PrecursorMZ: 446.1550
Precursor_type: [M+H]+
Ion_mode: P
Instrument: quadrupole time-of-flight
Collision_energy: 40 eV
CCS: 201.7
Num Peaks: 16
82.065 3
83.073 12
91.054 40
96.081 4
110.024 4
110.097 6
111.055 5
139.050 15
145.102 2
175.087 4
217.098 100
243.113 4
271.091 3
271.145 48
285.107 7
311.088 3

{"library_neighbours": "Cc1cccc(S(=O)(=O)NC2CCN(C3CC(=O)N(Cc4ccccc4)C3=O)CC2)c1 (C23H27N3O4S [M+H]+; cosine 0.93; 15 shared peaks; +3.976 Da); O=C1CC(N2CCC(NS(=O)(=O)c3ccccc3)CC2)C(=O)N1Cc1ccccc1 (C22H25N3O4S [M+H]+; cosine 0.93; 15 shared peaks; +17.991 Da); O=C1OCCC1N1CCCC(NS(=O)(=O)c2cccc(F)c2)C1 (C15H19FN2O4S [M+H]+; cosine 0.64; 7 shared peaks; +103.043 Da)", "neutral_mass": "445.1472", "candidate_formulas": "C22H24FN3O4S (+1.3 ppm), C28H19F4N (+5.3 ppm), C19H24N7O2PS (+6.2 ppm), C22H25Cl2N5O (+9.2 ppm); 221 CHNOPSFCl formulas within 10 ppm", "formula": "C22H24FN3O4S", "fragments": "271.145 C16H19N2O2+; 139.050 C6H7N2O2+; 110.097 C7H12N+; 91.054 C7H7+; 83.073 C5H9N+", "diagnostic_ions": "91.054 = benzyl/tropylium", "groups": "imide; tertiary amine; sulfonamide; benzene ring; piperidine; aryl fluoride", "smiles": "O=C1CC(N2CCC(NS(=O)(=O)c3ccc(F)cc3)CC2)C(=O)N1Cc1ccccc1"}
